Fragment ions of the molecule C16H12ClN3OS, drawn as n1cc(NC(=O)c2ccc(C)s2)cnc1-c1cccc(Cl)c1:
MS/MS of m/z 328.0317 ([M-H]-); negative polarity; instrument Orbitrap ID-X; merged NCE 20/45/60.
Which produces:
41.9980,"0.024" [CNO-]  56.9799,"0.031"  97.0112,"0.522" [C5H5S-]  115.0297,"0.045"  230.0120,"0.255" [C11H5ClN3O-]  328.0315,"1.000" [C16H11ClN3OS-]
